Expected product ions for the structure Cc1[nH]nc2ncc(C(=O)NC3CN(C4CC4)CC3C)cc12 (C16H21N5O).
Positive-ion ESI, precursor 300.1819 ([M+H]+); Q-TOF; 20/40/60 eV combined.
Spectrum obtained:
78.034 <2> C5H4N+, 94.065 <3> C6H8N+, 105.045 <10> C6H5N2+, 106.043 <3>, 124.113 <36> C8H14N+, 132.056 <28> C7H6N3+, 160.052 <79> C8H6N3O+, 300.183 <100> C16H22N5O+
Ion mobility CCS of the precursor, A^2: 177.9
